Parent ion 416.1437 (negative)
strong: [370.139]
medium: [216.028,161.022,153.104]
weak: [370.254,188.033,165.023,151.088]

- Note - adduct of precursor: [M+HCOO]-
- Possible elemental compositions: C17H20F3N3O3 (-0.5 ppm), C13H27FN3O4PS (+3.0 ppm), C17H23F2N3O2S (-6.5 ppm), C12H27Cl2N7S (+7.9 ppm), C12H27ClN5O4P (-9.2 ppm); 82 CHNOPSFCl formulas within 10 ppm
- Formula: C17H20F3N3O3
- Which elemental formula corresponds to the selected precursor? C18H21F3N3O5-
- Top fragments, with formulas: 370.139 C17H19F3N3O3-; 216.028 C9H5F3NO2-; 188.033 C8H5F3NO-; 161.022 C7H4F3O-; 153.104 C8H13N2O-
- What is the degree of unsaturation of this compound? 8
- Proposed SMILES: CN1CC2C(CCCN2C(=O)NCc2ccc(OC(F)F)c(F)c2)C1=O
- MS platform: Bruker timsTOF Pro 2
- Collision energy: 20/40/60 eV combined
- Collision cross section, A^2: 195.1
